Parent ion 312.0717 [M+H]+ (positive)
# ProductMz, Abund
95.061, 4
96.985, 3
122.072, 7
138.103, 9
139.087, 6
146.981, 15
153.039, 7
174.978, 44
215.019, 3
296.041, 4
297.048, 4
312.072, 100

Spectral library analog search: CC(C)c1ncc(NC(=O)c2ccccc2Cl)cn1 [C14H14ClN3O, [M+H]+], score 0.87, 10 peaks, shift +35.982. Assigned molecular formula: C14H12ClF2N3O. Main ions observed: 297.048 C13H10ClF2N3O+; 296.041 C13H9ClF2N3O+; 174.978 C7H2ClF2O+; 146.981 C6H2ClF2+. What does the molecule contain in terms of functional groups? amide; benzene ring; pyrimidine; aryl fluoride; aryl chloride. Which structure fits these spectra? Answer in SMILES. CC(C)c1ncc(NC(=O)c2cc(F)c(F)cc2Cl)cn1. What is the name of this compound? 2-chloro-4,5-difluoro-N-[2-(propan-2-yl)pyrimidin-5-yl]benzamide. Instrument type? Bruker timsTOF Pro 2. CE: stepped 20/40/60 eV. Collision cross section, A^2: 170.2.
